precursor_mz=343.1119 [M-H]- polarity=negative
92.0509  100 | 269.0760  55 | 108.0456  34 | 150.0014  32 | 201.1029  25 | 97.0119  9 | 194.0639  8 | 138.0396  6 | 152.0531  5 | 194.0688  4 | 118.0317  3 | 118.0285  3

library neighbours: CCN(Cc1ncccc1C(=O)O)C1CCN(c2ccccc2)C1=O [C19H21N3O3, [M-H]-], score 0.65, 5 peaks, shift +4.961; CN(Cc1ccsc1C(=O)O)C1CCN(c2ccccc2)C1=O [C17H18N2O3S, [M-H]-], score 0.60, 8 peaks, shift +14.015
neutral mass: 344.1195
formula: C18H20N2O3S
precursor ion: C18H19N2O3S-
fragments: 269.0760 C15H13N2OS-; 201.1029 C12H13N2O-; 194.0639 C10H12NOS-; 150.0014 C7H4NOS-; 138.0396 C7H8NS-; 108.0456 C6H6NO-; 97.0119 C5H5S-; 92.0509 C6H6N-
rdbe: 10
groups: carboxylic acid, lactam, tertiary amine, benzene ring, thiophene
smiles: O=C(O)c1sccc1CN(CC)C1CCN(c2ccccc2)C1=O
name: 3-{[ethyl(2-oxo-1-phenylpyrrolidin-3-yl)amino]methyl}thiophene-2-carboxylic acid
instrument: Bruker timsTOF Pro 2
collision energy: 40 eV
ccs: 184.3
